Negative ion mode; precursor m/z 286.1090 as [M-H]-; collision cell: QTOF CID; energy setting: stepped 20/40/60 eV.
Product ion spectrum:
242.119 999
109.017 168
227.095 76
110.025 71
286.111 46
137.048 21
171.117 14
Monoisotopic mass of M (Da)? 287.1158. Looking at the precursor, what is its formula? C16H16NO4-. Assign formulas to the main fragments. 242.119 C15H16NO2-; 227.095 C14H13NO2-; 110.025 C5H4NO2-; 109.017 C5H3NO2-. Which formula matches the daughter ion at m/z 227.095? C14H13NO2-. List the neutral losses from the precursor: CO2 (carbon dioxide) to 242.119. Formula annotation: C16H17NO4. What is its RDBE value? 9. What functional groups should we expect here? carboxylic acid, amide, benzene ring, furan. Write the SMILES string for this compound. Cc1cccc(C(C)(C)NC(=O)c2cc(C(=O)O)co2)c1.
